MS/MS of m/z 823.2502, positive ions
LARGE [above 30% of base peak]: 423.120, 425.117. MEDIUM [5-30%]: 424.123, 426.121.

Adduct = [2M+Na]+
Formula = C20H21ClN4O3
Instrument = Bruker timsTOF Pro 2
Collision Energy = 20/40/60 eV combined
Ccs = 269.5
